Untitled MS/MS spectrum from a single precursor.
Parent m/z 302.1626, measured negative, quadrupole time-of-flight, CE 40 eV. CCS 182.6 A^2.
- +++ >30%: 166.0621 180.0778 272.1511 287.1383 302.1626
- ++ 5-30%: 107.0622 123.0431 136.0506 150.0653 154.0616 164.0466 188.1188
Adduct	[M-H]-
Formula	C15H21N5O2
Smiles	COCc1nc(O)cc(N2CCC(c3c[nH]nc3C)CC2)n1
